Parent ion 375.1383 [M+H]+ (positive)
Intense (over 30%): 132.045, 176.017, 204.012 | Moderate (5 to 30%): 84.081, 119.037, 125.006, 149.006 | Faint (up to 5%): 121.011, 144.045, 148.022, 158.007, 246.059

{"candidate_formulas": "C15H29F2O2PS2 (-1.2 ppm), C19H22N2O4S (+2.7 ppm), C23H14N6 (+8.1 ppm); 113 CHNOPSFCl formulas within 10 ppm", "formula": "C19H22N2O4S", "diagnostic_ions": "84.081 = tetrahydropyridinium (piperidine type)", "groups": "carboxylic acid, amide, benzene ring, piperidine, thiazole", "smiles": "CC(C)Oc1ccc(-c2nc(C(=O)N3CCCCC3C(=O)O)cs2)cc1", "instrument": "Bruker timsTOF Pro 2", "collision_energy": "60 eV", "ccs": "195.1"}
